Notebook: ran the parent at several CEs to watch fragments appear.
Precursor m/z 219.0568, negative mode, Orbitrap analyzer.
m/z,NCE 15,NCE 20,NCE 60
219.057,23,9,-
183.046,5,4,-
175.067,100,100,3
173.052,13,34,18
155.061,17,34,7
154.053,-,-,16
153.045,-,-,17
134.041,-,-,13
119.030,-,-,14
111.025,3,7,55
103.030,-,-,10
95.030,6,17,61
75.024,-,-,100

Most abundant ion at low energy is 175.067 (C10H8FN2-); at high energy it is 75.024 (C6H3-).
State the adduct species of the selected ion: [M-H]-
What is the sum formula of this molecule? C11H9FN2O2
Structural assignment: Cn1cncc1-c1cc(F)ccc1C(=O)O
